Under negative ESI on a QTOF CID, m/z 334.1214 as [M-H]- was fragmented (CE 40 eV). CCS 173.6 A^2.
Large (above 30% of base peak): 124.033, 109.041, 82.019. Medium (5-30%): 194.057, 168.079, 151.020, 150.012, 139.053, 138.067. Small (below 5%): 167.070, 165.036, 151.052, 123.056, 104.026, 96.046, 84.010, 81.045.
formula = C16H18FN3O4
smiles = COc1ccc(F)cc1CC(=O)NC1COCC1Oc1cn[nH]c1
